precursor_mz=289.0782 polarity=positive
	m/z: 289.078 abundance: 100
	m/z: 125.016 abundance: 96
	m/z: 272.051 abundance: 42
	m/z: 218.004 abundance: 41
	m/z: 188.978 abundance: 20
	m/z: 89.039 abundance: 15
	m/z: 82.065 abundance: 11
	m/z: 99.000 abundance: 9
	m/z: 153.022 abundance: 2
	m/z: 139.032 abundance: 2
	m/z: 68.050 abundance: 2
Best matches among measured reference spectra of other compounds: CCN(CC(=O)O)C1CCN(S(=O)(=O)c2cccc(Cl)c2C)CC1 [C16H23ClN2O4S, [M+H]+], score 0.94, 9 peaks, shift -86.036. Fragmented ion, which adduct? [M+H]+. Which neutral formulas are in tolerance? C12H14ClF5 (+1.8 ppm), C7H14F2N4O4S (+1.9 ppm), C12H17ClN2O2S (+3.5 ppm), C8H17ClN2O7 (-5.2 ppm), C13H9F5N2 (+8.1 ppm); 53 CHNOPSFCl formulas within 10 ppm. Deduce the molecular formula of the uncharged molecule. C12H17ClN2O2S. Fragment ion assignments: 272.051 C12H15ClNO2S+, 218.004 C8H9ClNO2S+, 188.978 C7H6ClO2S+, 125.016 C7H6Cl+, 89.039 C7H5+. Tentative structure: Cc1c(Cl)cccc1S(=O)(=O)N1CCC(CN)C1. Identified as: 1-[1-(3-chloro-2-methylbenzenesulfonyl)pyrrolidin-3-yl]methanamine. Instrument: Bruker timsTOF Pro 2. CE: stepped 20/40/60 eV. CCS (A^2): 165.2.
